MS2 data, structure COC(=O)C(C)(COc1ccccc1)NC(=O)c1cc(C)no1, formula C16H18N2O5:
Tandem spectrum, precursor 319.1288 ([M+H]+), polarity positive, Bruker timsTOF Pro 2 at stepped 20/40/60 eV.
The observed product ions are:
77.039	9
79.055	9
82.029	26
84.045	6
103.054	7
105.070	77
109.040	10
110.024	11
127.051	14
133.065	100
137.071	15
161.060	7
165.066	46
225.088	80
259.108	4
287.103	5
Collision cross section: 174.9
